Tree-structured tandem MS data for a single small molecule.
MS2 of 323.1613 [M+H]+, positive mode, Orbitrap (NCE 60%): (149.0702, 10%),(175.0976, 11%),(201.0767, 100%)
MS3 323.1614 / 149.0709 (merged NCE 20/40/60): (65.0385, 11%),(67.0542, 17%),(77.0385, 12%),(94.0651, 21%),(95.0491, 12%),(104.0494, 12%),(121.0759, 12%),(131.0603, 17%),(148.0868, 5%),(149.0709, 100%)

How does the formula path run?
C17H19N6O+, minus C9H10N4 gives C8H9N2O+
FORMULA: C17H18N6O
SMILES: CC(C)c1ncncc1C(=O)Nc1cccc(-c2nncn2C)c1
